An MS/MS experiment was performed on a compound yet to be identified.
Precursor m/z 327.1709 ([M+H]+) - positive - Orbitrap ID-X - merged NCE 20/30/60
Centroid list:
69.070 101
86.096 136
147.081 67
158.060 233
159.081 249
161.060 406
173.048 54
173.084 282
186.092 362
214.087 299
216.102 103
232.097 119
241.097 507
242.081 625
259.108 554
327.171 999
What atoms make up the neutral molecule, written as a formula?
C19H22N2O3
Degree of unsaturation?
10
What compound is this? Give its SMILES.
c12ccc(-c3cc(CC(=O)NC4CCCC4)no3)cc1CC(C)O2
